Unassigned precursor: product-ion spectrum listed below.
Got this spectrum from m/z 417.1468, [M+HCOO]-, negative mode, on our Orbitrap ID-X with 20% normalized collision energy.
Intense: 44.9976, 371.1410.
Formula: C20H21FN2O4
Smiles: C1(=O)CC(CNC(=O)c2cc(OC)cc(OC)c2)CN1c1ccc(F)cc1
